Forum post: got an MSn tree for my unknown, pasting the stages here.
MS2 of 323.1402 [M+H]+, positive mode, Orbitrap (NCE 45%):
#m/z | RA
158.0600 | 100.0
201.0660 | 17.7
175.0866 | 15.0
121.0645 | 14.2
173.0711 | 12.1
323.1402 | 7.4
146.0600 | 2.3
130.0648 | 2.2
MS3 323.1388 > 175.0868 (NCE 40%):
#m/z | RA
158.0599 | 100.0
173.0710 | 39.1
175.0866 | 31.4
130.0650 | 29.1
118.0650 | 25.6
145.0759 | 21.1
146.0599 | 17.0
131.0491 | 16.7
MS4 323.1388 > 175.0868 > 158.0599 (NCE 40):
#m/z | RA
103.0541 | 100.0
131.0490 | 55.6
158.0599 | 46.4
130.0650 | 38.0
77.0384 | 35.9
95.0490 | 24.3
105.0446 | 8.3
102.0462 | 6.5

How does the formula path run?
C19H19N2O3+ -(C9H8O2)-> C10H11N2O+ -(H3N)-> C10H8NO+
Question: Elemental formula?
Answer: C19H18N2O3
Question: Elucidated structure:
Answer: COc1ccccc1CC(=O)NCc1ccc(-c2ccco2)nc1
